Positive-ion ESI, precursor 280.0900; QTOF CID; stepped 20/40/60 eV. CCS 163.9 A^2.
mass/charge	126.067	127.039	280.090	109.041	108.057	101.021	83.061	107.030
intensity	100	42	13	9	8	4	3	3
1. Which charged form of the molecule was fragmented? [M+H]+
2. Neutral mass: 279.0819
3. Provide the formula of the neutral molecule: C13H11F2N3O2
4. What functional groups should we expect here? amide; benzene ring; pyrimidine; aryl fluoride
5. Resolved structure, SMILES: Cc1cc(NC(=O)Cc2ccc(F)c(F)c2)nc(=O)[nH]1
